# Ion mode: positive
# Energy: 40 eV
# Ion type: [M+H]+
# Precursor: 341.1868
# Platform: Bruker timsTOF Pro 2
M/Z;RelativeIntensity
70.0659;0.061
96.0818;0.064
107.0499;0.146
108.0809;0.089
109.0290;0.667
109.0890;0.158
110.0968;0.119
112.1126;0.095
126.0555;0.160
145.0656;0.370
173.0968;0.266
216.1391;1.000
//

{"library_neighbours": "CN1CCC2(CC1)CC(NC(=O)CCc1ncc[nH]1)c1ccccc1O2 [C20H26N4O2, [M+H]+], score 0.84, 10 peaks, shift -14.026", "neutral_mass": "340.1787", "candidate_formulas": "C15H27F3N2OS (-0.3 ppm), C17H25FN2O4 (-0.9 ppm), C12H26ClFN6O2 (+1.6 ppm), C17H31ClF2S (-2.3 ppm), C20H24N2O3 (+2.4 ppm); 41 CHNOPSFCl formulas within 10 ppm", "formula": "C20H24N2O3", "fragments": "216.1391 C14H18NO+; 173.0968 C12H13O+; 145.0656 C10H9O+; 126.0555 C6H8NO2+; 110.0968 C7H12N+; 109.0890 C7H11N+; 109.0290 C6H5O2+; 107.0499 C7H7O+", "groups": "amide; tertiary amine; benzene ring; piperidine; furan", "smiles": "C1C(NC(=O)c2ccc(C)o2)c2ccccc2OC12CCN(C)CC2"}
